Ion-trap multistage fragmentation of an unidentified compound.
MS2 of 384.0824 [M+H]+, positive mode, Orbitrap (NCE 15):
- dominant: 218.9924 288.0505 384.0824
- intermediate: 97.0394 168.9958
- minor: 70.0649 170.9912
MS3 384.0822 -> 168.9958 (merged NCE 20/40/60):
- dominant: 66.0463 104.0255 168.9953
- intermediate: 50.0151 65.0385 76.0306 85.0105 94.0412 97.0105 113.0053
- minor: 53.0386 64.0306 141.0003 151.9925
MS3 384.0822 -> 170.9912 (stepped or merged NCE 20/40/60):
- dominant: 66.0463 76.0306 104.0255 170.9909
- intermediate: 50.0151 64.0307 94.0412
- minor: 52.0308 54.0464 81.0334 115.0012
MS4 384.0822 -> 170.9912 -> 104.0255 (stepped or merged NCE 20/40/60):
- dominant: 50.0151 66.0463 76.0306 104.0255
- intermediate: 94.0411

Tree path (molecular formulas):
C16H16F2N3O4S+ -(C9H11F2N3O)-> C7H5O3S+
C16H16F2N3O4S+ -(C9H12FN3O2)-> C7H4FO2S+ -(FOS)-> C7H4O+
Formula: C16H15F2N3O4S
Smiles: O=C(c1ccccc1S(=O)(=O)C(F)F)N1CCC(Oc2cccnn2)C1
